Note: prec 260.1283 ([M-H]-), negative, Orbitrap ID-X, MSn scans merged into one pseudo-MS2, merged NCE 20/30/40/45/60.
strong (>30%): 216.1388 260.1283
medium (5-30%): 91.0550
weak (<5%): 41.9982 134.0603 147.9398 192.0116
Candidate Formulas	C10H20ClN5O (-0.2 ppm), C10H19F4NO2 (+1.5 ppm), C15H19NO3 (-3.5 ppm); 6 CHNOPSFCl formulas within 5 ppm
Formula	C15H19NO3
Precursor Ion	C15H18NO3-
Fragments	216.1388 C14H18NO-; 91.0550 C7H7-
Smiles	O=C(NC1(C(=O)O)CCCCC1)c1ccccc1C
